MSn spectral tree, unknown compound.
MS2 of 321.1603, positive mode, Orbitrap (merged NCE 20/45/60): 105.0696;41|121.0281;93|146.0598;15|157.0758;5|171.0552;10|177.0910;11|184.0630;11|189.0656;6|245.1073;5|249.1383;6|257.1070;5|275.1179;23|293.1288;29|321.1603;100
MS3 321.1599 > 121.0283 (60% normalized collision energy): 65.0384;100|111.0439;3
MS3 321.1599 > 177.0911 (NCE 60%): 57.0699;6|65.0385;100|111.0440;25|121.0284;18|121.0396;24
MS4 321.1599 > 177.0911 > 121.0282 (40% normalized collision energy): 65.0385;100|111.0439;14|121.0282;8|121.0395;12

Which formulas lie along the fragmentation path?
C20H21N2O2+ -(C13H16N2)-> C7H5O2+
C20H21N2O2+ -(C9H8N2)-> C11H13O2+ -(C4H8)-> C7H5O2+
Adduct	[M+H]+
Formula	C20H20N2O2
Smiles	CC(C)COc1ccc(C(=O)Nc2cccc3ncccc23)cc1
Name	4-isobutoxy-N-(5-quinolinyl)benzamide
